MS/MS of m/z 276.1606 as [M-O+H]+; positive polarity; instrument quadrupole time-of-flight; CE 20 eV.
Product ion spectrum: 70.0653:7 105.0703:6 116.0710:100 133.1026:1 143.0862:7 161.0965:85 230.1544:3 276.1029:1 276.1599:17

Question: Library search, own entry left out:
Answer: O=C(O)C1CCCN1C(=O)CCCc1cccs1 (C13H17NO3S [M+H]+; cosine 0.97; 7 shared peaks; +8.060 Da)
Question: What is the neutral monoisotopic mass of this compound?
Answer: 291.1471
Question: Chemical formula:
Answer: C16H21NO4
Question: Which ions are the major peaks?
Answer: 161.0965 C11H13O+; 116.0710 C5H10NO2+; 70.0653 C4H8N+
Question: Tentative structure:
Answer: Cc1ccc(CCCC(=O)N2CCOCC2C(=O)O)cc1
